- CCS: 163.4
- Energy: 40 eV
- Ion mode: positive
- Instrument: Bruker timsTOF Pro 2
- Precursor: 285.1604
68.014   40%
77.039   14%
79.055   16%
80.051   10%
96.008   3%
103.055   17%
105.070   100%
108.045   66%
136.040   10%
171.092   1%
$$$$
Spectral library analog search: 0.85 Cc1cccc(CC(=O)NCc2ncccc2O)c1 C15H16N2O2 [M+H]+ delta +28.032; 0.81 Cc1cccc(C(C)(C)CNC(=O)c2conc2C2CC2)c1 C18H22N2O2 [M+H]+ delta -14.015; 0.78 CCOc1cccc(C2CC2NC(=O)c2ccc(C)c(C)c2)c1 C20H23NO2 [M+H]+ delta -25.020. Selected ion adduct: [M+H]+. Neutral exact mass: 284.1525. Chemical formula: C17H20N2O2. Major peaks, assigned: 108.045 C6H6NO+, 105.070 C8H9+, 68.014 C3H2NO+. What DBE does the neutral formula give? 9. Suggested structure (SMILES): CCN(CCc1ccccc1)C(=O)c1conc1C1CC1.
